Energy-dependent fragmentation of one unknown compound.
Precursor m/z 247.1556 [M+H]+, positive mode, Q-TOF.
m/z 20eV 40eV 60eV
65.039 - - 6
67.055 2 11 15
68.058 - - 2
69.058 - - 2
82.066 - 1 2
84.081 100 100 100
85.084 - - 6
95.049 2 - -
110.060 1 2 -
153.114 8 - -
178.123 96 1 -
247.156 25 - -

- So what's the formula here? C13H18N4O
- Output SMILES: N1(C(=O)C2CC=CC2)CCCC(n2cncn2)C1
